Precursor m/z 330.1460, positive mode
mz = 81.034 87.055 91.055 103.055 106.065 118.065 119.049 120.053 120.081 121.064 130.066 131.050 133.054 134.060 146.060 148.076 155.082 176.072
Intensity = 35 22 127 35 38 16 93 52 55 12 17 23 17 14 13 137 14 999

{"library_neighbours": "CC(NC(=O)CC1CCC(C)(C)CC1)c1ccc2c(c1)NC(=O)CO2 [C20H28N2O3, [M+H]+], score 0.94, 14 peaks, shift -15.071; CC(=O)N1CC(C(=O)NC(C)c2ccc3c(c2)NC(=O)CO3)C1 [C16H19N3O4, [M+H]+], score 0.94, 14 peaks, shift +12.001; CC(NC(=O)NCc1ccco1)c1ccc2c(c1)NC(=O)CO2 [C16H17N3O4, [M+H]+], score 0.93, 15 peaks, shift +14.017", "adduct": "[M+H]+", "neutral_mass": "329.1376", "formula": "C17H19N3O4", "fragments": "176.072 C10H10NO2+, 148.076 C9H10NO+, 91.055 C7H7+", "name": "3-[(furan-2-yl)methyl]-3-methyl-1-[1-(3-oxo-3,4-dihydro-2H-1,4-benzoxazin-6-yl)ethyl]urea", "smiles": "CC(NC(=O)N(C)Cc1ccco1)c1ccc2c(c1)NC(=O)CO2", "instrument": "Bruker timsTOF Pro 2", "collision_energy": "stepped 20/40/60 eV"}
